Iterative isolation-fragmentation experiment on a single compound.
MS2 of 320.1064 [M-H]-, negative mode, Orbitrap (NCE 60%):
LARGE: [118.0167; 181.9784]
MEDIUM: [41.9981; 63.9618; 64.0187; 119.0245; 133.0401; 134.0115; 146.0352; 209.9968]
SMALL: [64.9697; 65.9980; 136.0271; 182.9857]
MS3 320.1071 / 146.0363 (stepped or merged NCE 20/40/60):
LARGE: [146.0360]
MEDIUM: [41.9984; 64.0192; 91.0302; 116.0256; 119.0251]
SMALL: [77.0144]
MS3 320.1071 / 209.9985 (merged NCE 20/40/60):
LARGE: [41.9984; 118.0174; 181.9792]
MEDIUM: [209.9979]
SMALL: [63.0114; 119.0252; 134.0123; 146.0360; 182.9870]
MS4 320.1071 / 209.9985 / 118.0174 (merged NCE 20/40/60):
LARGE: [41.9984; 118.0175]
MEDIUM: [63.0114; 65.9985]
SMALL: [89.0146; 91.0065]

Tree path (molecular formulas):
C15H18N3O3S-, minus C8H14 gives C7H4N3O3S-, minus CH2NO2S gives C6H2N2O-
{"formula": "C15H19N3O3S", "smiles": "Cc1noc2ncc(S(=O)(=O)NCCC3=CCCCC3)cc12"}
